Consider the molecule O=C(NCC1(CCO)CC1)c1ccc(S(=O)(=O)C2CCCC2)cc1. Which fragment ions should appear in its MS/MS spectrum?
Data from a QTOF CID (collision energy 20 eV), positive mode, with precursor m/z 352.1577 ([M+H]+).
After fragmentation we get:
# intense (above 30% of base peak)
254.0858 [C12H16NO3S+] 237.0590 [C12H13O3S+] 352.1592 [C18H26NO4S+] 322.1482 [C17H24NO3S+] 334.1484 [C18H24NO3S+]
# moderate (5-30%)
99.0814 [C6H11O+] 186.0227 [C7H8NO3S+] 81.0711 [C6H9+]
# faint (below 5%)
98.0976 [C6H12N+]
